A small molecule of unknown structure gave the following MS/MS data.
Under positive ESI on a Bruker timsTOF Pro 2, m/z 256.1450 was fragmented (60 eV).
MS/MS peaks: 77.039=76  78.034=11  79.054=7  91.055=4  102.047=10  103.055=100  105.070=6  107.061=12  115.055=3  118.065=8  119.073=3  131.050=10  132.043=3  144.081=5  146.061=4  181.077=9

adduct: [M+H]+
precursor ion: C15H18N3O+
diagnostic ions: 91.055 = benzyl/tropylium; 77.039 = phenyl
formula: C15H17N3O
rdbe: 9
groups: amide; aniline nitrogen; benzene ring; pyridine
smiles: CNC(=O)c1cccc(CCNc2ccccn2)c1
name: N-methyl-3-{2-[(pyridin-2-yl)amino]ethyl}benzamide
